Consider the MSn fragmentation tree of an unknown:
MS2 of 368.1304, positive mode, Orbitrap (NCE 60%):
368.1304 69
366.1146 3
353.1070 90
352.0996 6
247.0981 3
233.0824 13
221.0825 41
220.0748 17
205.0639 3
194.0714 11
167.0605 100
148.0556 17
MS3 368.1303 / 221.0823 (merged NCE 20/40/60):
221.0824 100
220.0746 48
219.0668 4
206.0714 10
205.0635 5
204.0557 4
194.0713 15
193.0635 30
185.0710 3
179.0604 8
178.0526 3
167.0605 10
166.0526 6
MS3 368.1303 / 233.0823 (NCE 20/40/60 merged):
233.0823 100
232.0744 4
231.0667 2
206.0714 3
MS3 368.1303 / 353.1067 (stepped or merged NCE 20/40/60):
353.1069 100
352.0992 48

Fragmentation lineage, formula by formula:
C22H15FN5+, minus C9H6FN gives C13H9N4+
C22H15FN5+, minus CH3 gives C21H12FN5+
1. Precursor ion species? [M+H]+
2. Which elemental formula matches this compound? C22H14FN5
3. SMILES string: c12ncccc1c1[nH]c(-c3c(C)[nH]c4ccc(F)cc34)nc1c1cccnc12
